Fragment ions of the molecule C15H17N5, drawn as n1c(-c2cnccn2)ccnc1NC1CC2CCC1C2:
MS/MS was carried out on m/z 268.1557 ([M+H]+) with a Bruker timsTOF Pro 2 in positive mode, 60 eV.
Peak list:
mz,intensity,formula
67.055,6,C5H7+
77.039,23,C6H5+
78.034,5,
79.029,14,C4H3N2+
79.054,10,C6H7+
80.063,6,C6H8+
91.055,13,C7H7+
93.070,26,C7H9+
95.086,57,C7H11+
105.045,53,C6H5N2+
106.041,24,C5H4N3+
130.040,8,
132.056,46,
133.064,100,
147.067,10,
157.051,28,C8H5N4+
174.078,78,C8H8N5+
